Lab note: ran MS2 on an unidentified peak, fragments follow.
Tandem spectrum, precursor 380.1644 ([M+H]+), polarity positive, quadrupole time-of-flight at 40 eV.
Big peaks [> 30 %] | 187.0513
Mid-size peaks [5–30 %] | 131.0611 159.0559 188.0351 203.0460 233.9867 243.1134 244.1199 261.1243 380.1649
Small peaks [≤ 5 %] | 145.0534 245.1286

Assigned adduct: [M+H]+. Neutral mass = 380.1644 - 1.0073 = 379.1571 Da.
86 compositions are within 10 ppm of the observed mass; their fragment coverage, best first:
C17H23FN5O2P -0.6 ppm, 100%
C18H25N3O4S +1.4 ppm, 100%
C15H26FN3O5S -1.6 ppm, 98%
C16H19F2N7O2 +0.8 ppm, 97%
C17H27ClFNO5 +2.5 ppm, 97%
Result: C18H25N3O4S (+1.4 ppm, RDBE 8). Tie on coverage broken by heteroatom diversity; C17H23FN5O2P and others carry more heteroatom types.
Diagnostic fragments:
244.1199 C14H16N2O2+, loss of C4H10NO2S
243.1134 C14H15N2O2+, loss of C4H11NO2S
233.9867 C10H4NO4S+, loss of C8H22N2
187.0513 C10H7N2O2+, loss of C8H19NO2S
159.0559 C9H7N2O+, loss of C9H19NO3S
Fragment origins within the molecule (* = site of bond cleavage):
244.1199 *c1ccc2nc(O)cc(C(=O)NCC(C)C)c2c1
243.1134 *c1ccc2nc(O)cc(C(=O)NCC(C)C)c2c1
233.9867 *C(=O)c1cc(O)nc2ccc(S(*)(=O)=O)cc12
187.0513 *NC(=O)c1cc(O)nc2ccc(*)cc12
Output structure CCN(CC)S(=O)(=O)c1ccc2nc(O)cc(C(=O)NCC(C)C)c2c1, formula C18H25N3O4S.
